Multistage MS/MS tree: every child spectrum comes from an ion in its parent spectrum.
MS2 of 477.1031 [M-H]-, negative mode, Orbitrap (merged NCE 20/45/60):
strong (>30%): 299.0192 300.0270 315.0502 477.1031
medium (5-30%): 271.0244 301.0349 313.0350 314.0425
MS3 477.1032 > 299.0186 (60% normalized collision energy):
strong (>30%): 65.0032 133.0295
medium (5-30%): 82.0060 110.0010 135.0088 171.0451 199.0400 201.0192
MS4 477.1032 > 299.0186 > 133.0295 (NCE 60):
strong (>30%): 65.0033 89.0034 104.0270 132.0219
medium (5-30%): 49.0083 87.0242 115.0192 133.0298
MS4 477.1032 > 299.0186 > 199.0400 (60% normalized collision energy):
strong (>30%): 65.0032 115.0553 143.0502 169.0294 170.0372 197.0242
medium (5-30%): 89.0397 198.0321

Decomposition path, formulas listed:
C22H21O12- -(C7H14O5)-> C15H7O7-
Formula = C22H22O12
Class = Phenylpropanoids and polyketides / Flavonoids
Smiles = COc1c(OC2OC(CO)C(O)C(O)C2O)cc2oc(-c3ccc(O)c(O)c3)cc(=O)c2c1O
Name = Nepitrin
